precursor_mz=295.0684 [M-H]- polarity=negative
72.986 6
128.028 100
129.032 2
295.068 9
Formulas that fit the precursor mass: C10H18FN2O3PS (-1.0 ppm), C9H12ClF3N6 (-2.5 ppm), C12H16N4OS2 (-3.0 ppm), C16H18Cl2O (+7.5 ppm); 55 CHNOPSFCl formulas within 10 ppm. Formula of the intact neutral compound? C12H16N4OS2. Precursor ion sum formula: C12H15N4OS2-. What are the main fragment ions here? 128.028 C4H6N3S-. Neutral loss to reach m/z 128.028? C8H9NOS. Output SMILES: CCc1nnc(NC(=O)NC(C)(C)c2cccs2)s1. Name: 3-(5-ethyl-1,3,4-thiadiazol-2-yl)-1-[2-(thiophen-2-yl)propan-2-yl]urea. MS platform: Bruker timsTOF Pro 2. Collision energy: 20/40/60 eV combined. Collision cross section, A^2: 182.9.
